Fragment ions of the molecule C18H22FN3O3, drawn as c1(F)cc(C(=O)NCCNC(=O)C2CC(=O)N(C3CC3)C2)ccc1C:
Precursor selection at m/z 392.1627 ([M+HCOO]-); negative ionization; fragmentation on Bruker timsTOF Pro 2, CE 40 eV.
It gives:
98.025 999 C4H4NO2-
109.045 40 C7H6F-
110.025 327 C5H4NO2-
152.049 124
152.052 67 C8H7FNO-
152.078 41
167.081 220
167.085 423
178.067 23 C10H9FNO-
195.094 325 C10H12FN2O-
277.093 43
277.098 37
277.103 41
277.106 39
289.100 59 C15H14FN2O3-
346.159 39 C18H21FN3O3-
346.166 40
